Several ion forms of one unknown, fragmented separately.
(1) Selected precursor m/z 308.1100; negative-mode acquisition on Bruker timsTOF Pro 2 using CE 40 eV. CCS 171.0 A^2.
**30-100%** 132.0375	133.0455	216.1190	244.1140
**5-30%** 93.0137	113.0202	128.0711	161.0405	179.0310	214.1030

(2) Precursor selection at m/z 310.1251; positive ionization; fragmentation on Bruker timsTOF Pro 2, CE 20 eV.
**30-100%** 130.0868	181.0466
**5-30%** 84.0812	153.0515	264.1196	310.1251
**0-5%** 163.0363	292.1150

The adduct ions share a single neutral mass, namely 309.1173 from 308.1100 as [M-H]-, 309.1178 from 310.1251 as [M+H]+.
What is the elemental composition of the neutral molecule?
C16H17F2NO3
Main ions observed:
from the [M-H]- precursor, 244.1140 C15H15FNO-; 216.1190 C14H15FN-; 133.0455 C9H6F-; 132.0375 C9H5F-; 113.0202 C6H3F2-
Which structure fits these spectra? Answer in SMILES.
O=C(O)C1CCCCN1C(=O)C1CC1c1ccc(F)cc1F
What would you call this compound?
(2R)-1-[2-(2,4-difluorophenyl)cyclopropanecarbonyl]piperidine-2-carboxylic acid
